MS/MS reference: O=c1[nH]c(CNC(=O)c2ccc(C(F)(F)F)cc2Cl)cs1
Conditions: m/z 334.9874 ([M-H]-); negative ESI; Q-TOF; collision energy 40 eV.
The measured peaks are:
257.995[4]; 257.983[11]; 256.015[4]; 256.003[9]; 253.025[4] = C11H7F2N2OS-; 233.992[8]; 229.989[77]; 224.026[6]; 222.017[30]; 221.994[9] = C8H4ClF3NO-; 213.980[4]; 212.032[90]; 201.000[13]; 178.990[6]; 178.986[8]; 170.019[15]; 99.986[100] = C3H2NOS-; 95.040[9]; 95.025[72]; 70.984[6] = C2HNS-
CCS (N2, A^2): 171.0
